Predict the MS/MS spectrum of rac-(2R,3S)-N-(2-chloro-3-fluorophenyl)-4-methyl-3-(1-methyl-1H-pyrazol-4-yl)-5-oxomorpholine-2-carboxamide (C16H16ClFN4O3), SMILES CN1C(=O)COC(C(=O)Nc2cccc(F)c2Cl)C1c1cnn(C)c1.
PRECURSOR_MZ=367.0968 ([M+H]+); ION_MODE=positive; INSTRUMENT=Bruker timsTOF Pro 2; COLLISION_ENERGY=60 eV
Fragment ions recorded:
144.002 59
125.071 33
123.995 37
116.990 25
109.076 43
95.061 100
94.053 23
